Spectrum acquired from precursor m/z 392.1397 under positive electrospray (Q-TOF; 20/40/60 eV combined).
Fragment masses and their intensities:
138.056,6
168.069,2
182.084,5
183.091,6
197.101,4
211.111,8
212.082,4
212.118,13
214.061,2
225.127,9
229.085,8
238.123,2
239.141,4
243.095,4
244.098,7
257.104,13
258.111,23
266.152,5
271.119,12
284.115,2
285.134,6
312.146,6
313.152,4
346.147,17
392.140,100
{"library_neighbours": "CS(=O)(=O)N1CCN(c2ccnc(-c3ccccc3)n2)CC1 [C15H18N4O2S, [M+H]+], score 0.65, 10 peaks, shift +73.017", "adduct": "[M+H]+", "formula": "C17H21N5O4S", "smiles": "CCc1cc(N2CCN(S(C)(=O)=O)CC2)nc(-c2ccc([N+](=O)[O-])cc2)n1"}
